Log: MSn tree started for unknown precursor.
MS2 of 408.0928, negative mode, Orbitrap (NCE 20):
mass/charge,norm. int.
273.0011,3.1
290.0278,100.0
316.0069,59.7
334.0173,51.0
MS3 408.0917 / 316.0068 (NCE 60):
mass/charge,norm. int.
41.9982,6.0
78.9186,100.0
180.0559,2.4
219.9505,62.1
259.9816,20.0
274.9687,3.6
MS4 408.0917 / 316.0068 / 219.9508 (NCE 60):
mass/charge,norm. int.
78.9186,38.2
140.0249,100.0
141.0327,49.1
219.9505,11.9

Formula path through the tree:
C18H23BrN3O3-, minus C4H12O2 gives C14H11BrN3O-, minus C6H8O gives C8H3BrN3-
Adduct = [M-H]-
Formula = C18H24BrN3O3
Smiles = CC(C)(C)OC(=O)N1C2CCC(C2)C1C(=O)Nc1ccc(Br)cc1N
